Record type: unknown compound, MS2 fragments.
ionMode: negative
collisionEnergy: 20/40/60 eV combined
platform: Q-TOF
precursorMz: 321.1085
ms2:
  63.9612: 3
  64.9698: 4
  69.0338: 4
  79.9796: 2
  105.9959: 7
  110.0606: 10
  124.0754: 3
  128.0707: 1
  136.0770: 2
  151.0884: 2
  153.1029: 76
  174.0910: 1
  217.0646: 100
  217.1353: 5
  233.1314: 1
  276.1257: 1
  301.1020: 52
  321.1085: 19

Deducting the [M-H]- adduct from the precursor gives 321.1085 + 1.0073 = 322.1158 Da.
At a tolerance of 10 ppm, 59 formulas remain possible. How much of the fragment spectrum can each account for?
C13H20F2N2O3S -1.5 ppm, 100%
C7H21F2N6O2PS +1.7 ppm, 100%
C13H17F3N2O4 +5.4 ppm, 94%
C12H19FN2O7 -5.8 ppm, 96%
Fragment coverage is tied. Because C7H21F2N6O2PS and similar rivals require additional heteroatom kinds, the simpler C13H20F2N2O3S is chosen (-1.5 ppm; RDBE 4).
Annotated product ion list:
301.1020 C13H18FN2O3S-, loss of hydrogen fluoride (FH)
217.0646 C8H13N2O3S-, loss of C5H6F2
153.1029 C8H13N2O-, loss of C5H6F2O2S
110.0606 C6H8NO-, loss of C7H11F2NO2S
105.9959 C2H4NO2S-, loss of C11H15F2NO
64.9698 HO2S-, loss of C13H18F2N2O
63.9612 O2S-, loss of C13H19F2N2O
Assign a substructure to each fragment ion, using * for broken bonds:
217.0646 *S(=O)(=O)NC(C)Cc1c(C)noc1C
153.1029 *NC(C)Cc1c(C)noc1C
110.0606 *Cc1c(C)noc1C
105.9959 *C(C)NS(*)(=O)=O
Solution: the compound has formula C13H20F2N2O3S and SMILES Cc1noc(C)c1CC(C)NS(=O)(=O)CC1CCC1(F)F.
